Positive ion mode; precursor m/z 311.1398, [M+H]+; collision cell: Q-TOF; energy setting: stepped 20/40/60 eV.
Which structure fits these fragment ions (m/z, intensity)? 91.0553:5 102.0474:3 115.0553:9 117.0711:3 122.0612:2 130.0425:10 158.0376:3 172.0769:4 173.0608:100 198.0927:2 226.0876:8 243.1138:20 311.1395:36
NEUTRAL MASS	310.1317
PRECURSOR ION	C18H19N2O3+
FORMULA	C18H18N2O3
RDBE	11
SMILES	CCc1ccc2occ(C(=O)NCc3cnc(C4CC4)o3)c2c1
